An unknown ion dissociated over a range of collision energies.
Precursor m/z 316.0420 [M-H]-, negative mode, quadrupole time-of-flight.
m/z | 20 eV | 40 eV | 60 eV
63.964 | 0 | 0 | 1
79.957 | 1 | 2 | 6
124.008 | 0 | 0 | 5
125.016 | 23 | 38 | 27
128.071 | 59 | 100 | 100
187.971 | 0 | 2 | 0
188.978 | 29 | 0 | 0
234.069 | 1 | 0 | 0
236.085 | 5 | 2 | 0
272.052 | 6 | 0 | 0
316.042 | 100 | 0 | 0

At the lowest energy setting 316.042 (C13H15ClNO4S-) is the base peak; at the highest, 128.071 (C6H10NO2-) is.
Fragment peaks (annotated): 188.978 C7H6ClO2S-, 128.071 C6H10NO2-, 125.016 C7H6Cl-
Predicted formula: C13H16ClNO4S
Structure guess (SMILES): O=C(O)C1CCCCN1S(=O)(=O)Cc1ccccc1Cl
Substance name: (2R)-1-[(2-chlorophenyl)methanesulfonyl]piperidine-2-carboxylic acid
